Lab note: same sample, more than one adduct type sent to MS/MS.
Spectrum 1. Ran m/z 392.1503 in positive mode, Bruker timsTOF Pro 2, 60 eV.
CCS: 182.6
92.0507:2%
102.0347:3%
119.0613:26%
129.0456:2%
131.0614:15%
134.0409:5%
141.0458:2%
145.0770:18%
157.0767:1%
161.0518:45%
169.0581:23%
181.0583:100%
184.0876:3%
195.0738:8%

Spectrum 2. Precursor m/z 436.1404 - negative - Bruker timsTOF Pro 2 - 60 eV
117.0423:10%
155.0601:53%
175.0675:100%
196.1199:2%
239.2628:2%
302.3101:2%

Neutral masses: 391.1430 from 392.1503 as [M+H]+; 391.1422 from 436.1404 as [M+HCOO]-.
1. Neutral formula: C19H17F4N5
2. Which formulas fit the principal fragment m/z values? from the [M+H]+ precursor, 181.0583 C9H7F2N2+, 169.0581 C8H7F2N2+, 161.0518 C9H6FN2+, 145.0770 C9H9N2+, 119.0613 C7H7N2+
3. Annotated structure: CC(NCc1nc2ccccc2n1C(F)F)c1nc2ccccc2n1C(F)F
